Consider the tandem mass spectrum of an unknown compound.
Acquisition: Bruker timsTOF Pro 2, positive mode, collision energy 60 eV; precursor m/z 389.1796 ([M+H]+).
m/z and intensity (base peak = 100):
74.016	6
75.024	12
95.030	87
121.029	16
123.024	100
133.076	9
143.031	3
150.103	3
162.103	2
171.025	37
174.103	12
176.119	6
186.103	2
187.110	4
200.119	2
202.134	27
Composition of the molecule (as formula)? C20H22F2N4O2. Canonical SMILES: O=C(c1ccccc1OC(F)F)N1CCN(c2ncc3c(n2)CCCC3)CC1. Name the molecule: 2-{4-[2-(difluoromethoxy)benzoyl]piperazin-1-yl}-5,6,7,8-tetrahydroquinazoline.
